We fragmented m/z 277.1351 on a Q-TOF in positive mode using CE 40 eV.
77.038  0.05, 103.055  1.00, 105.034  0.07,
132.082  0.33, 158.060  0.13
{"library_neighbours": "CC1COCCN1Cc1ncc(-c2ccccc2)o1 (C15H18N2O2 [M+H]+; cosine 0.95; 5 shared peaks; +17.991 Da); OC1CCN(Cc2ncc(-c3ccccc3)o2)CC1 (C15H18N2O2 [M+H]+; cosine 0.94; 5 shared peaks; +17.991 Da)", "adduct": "[M+H]+", "neutral_mass": "276.1274", "candidate_formulas": "C8H17FN8S (-1.0 ppm), C15H17FN2O2 (+1.5 ppm), C14H22ClFO2 (-5.1 ppm), C9H19F3N2O4 (-6.8 ppm), C8H14F2N8O (+7.1 ppm); 18 CHNOPSFCl formulas within 10 ppm", "formula": "C15H17FN2O2", "precursor_ion": "C15H18FN2O2+", "diagnostic_ions": "77.038 = phenyl", "smiles": "OCC1CC(F)CN1Cc1ncc(-c2ccccc2)o1", "name": "[(2S,4S)-4-fluoro-1-[(5-phenyl-1,3-oxazol-2-yl)methyl]pyrrolidin-2-yl]methanol"}
